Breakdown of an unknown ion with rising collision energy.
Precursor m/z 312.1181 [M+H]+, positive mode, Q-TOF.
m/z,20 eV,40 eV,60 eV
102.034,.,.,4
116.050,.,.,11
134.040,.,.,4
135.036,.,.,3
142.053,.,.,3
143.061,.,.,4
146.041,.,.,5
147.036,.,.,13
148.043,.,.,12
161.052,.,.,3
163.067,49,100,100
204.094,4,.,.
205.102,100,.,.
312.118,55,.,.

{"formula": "C14H18FN3O2S", "smiles": "CCCS(=O)(=O)N1CCN(c2ccc(C#N)cc2F)CC1"}
